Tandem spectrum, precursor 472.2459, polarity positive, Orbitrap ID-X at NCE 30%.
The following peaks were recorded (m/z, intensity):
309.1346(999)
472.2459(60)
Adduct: [M+H]+
Formula: C26H29N7O2
Smiles: Cc1cc(C)cc(-n2ccn3c(CCCC(=O)N4CCN(c5ccccn5)CC4)nnc3c2=O)c1
